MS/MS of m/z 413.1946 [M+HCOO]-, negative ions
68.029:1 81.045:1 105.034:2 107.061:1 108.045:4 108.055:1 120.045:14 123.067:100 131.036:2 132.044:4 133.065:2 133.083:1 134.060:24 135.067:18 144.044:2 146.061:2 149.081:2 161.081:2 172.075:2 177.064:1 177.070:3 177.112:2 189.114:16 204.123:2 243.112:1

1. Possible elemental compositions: C19H24N6O2 (+0.9 ppm), C24H29FS (-2.7 ppm), C14H25ClN10 (+3.2 ppm), C17H34FO3PS (+3.7 ppm), C17H31F2O4P (+9.8 ppm); 54 CHNOPSFCl formulas within 10 ppm
2. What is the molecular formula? C19H24N6O2
3. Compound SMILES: CNC(=O)c1cccc(C(=O)NCC2CCCN2c2cc(NC)ncn2)c1
4. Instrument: Bruker timsTOF Pro 2
5. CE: 60 eV
6. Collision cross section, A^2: 199.5
